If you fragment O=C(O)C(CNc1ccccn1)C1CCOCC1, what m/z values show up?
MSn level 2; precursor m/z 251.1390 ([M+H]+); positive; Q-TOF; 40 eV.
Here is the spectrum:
78.0340	197	C5H4N+
80.0496	22	C5H6N+
95.0493	58	C6H7O+
107.0607	999	C6H7N2+
